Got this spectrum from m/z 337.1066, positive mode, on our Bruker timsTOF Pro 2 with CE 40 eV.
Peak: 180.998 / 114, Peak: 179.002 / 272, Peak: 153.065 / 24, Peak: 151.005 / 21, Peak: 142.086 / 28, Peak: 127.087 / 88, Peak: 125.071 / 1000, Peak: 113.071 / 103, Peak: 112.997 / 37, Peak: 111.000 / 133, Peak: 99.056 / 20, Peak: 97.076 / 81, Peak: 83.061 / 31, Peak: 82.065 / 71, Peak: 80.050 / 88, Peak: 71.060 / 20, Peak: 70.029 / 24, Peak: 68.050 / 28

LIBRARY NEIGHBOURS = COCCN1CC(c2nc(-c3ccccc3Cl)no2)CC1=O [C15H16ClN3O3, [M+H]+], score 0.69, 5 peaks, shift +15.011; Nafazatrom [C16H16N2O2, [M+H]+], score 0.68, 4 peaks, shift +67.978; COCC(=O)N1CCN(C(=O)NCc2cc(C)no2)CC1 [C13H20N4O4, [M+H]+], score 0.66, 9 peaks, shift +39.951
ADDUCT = [M+H]+
FORMULA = C15H17ClN4O3
SMILES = C1CN(c2nc(-c3cccc(Cl)c3)no2)CCN1C(=O)COC
